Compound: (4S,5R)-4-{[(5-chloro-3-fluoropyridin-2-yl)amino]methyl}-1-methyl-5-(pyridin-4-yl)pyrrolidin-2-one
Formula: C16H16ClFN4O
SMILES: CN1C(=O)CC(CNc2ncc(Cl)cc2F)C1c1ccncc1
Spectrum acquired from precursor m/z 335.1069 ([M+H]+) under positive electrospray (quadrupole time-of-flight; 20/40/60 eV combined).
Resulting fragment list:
335.107:100[C16H17ClFN4O+] 189.103:44[C11H13N2O+] 130.066:36 159.012:35[C6H5ClFN2+] 80.050:32[C5H6N+] 161.108:14 177.103:12[C10H13N2O+] 105.046:11 110.061:9[C6H8NO+] 117.058:8 122.084:8[C7H10N2+] 118.065:8[C8H8N+] 132.081:7[C9H10N+] 120.081:7[C8H10N+] 158.061:7[C10H8NO+]
CCS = 181.3
